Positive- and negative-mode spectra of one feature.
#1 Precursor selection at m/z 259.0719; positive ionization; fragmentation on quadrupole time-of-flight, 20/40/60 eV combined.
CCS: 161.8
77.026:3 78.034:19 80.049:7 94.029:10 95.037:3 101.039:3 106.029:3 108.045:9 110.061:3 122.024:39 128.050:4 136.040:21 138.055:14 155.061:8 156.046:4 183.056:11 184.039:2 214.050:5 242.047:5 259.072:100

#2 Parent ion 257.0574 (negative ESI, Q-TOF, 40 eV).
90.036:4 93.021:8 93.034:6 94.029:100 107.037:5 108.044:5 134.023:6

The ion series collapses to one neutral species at 258.0646 from 259.0719 as [M+H]+; 258.0647 from 257.0574 as [M-H]-.
Deduce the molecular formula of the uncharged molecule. C13H10N2O4. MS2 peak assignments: from the [M-H]- precursor, 134.023 C7H4NO2-; 108.044 C6H6NO-; 107.037 C6H5NO-; 94.029 C5H4NO-; 93.034 C6H5O-. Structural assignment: O1COc2ccc(NC(=O)c3ccc(=O)[nH]c3)cc21.
